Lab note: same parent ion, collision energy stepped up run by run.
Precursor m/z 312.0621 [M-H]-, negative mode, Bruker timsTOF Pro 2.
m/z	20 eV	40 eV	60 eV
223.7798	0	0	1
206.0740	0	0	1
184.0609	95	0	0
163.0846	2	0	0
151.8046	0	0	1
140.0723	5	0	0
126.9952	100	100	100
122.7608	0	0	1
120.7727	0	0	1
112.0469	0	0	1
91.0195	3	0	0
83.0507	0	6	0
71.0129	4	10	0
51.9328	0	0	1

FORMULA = C14H16ClNO5
SMILES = O=C(O)C1COCCN1C(=O)CCOc1ccccc1Cl
